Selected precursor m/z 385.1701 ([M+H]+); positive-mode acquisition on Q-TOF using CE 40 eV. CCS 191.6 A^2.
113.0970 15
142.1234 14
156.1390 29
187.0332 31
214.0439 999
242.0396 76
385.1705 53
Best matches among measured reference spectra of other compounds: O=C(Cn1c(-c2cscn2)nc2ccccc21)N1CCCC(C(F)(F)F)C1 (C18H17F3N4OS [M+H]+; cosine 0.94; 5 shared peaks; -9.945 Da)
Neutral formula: C20H24N4O2S
Deduce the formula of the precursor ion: C20H25N4O2S+
Assign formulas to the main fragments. 242.0396 C12H8N3OS+, 214.0439 C11H8N3S+
Deduced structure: CN(CCC1CCOCC1)C(=O)Cn1c(-c2cscn2)nc2ccccc21
